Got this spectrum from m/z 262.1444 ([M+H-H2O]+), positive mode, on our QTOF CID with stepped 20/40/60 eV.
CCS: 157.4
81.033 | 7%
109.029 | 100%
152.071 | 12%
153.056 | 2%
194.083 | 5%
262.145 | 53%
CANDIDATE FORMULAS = C15H21NO4 (+2.3 ppm), C13H23F2NOS (+3.0 ppm), C13H26FNS2 (-5.0 ppm), C13H18FN5O (-6.6 ppm), C8H18FN7O3 (+7.8 ppm); 14 CHNOPSFCl formulas within 10 ppm
FORMULA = C15H21NO4
RDBE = 6
SMILES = Cc1cc(C(=O)N2CCOCC2C2CCCC2O)co1
